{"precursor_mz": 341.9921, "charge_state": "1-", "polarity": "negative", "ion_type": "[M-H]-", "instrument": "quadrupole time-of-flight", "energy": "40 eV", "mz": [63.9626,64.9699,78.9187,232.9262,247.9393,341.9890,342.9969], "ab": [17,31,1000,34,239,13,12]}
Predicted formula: C12H14BrN3O2S
What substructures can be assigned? sulfonamide; benzene ring; pyrazole; aryl bromide
What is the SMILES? Cc1cc(Br)cc(S(=O)(=O)NCc2cnn(C)c2)c1
Give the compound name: 3-bromo-5-methyl-N-[(1-methyl-1H-pyrazol-4-yl)methyl]benzene-1-sulfonamide
